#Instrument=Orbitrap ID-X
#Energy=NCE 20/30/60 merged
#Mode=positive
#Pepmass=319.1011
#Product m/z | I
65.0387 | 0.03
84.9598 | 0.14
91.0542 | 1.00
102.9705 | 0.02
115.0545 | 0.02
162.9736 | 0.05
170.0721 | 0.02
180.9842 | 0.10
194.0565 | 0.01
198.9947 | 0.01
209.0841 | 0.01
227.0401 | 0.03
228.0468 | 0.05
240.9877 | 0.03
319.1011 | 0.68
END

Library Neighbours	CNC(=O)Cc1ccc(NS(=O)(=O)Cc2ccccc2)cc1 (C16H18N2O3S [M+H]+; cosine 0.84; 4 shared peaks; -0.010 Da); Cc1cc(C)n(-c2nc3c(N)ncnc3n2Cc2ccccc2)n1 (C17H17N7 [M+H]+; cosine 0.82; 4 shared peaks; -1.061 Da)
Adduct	[M+H]+
Formula	C18H14N4S
Fragments	228.0468 C11H8N4S+; 227.0401 C11H7N4S+; 91.0542 C7H7+
Neutral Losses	C7H8 (toluene) to 227.0401
Diagnostic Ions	91.0542 = benzyl/tropylium
Groups	thioether, benzene ring
Smiles	c1ccc(CSc2nnc3ccc(-c4ccccc4)nn23)cc1
